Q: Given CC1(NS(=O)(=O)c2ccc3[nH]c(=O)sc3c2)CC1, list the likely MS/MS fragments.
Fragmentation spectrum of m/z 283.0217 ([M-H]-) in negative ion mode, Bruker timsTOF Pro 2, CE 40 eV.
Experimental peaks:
x = [105.988,148.994,164.989]
intensity = [5,100,7]
ion = ["","C7H3NOS-",""]
